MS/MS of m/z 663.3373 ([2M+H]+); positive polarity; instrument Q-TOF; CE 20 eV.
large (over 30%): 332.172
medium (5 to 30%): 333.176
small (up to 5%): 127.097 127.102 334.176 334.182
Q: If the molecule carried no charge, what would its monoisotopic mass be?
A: 331.1644
Q: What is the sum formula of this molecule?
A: C16H21N5O3
Q: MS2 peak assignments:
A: 332.172 C16H22N5O3+; 127.097 C5H11N4+
Q: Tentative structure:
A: CC(NC(=O)NCCc1ccc2c(c1)OCCO2)c1nncn1C
Q: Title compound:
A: 1-[2-(2,3-dihydro-1,4-benzodioxin-6-yl)ethyl]-3-[1-(4-methyl-4H-1,2,4-triazol-3-yl)ethyl]urea
